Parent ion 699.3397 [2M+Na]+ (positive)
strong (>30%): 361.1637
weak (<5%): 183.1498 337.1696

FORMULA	C19H22N4O2
FRAGMENTS	361.1637 C19H22N4NaO2+
SMILES	Cc1[nH]ncc1C(=O)N1CC(CCN2CCCC2=O)c2ccccc21
INSTRUMENT	Bruker timsTOF Pro 2
COLLISION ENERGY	40 eV
CCS	256.2
